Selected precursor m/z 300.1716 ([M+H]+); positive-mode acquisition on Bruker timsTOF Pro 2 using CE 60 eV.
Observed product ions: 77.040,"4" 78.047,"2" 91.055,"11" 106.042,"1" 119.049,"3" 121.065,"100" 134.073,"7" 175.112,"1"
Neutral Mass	299.1634
Precursor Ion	C17H22N3O2+
Diagnostic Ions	77.040 = phenyl
Formula	C17H21N3O2
Smiles	c1c[nH]nc1CNC(=O)C1(c2ccc(OC)cc2)CCCC1
